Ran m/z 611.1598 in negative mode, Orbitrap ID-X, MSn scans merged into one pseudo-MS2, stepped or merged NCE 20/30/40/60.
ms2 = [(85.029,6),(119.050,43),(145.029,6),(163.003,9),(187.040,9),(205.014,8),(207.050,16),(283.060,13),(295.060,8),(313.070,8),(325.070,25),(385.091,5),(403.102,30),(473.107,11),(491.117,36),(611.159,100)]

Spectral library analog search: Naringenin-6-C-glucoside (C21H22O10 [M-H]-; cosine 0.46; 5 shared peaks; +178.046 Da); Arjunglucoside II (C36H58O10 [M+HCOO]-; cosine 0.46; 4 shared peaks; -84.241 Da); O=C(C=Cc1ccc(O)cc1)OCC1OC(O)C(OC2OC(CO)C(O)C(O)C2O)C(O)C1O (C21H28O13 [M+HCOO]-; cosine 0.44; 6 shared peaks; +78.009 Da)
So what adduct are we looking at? [M-H]-
Candidate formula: C27H32O16
Single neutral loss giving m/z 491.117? C4H8O4
Anyone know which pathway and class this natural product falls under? Shikimates and Phenylpropanoids; Flavonoids
Molecule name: Hydroxysafflor Yellow A
Assigned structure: O=C1C(=C(O)C=Cc2ccc(O)cc2)C(O)=C(C2OC(CO)C(O)C(O)C2O)C(=O)C1(O)C1OC(CO)C(O)C(O)C1O
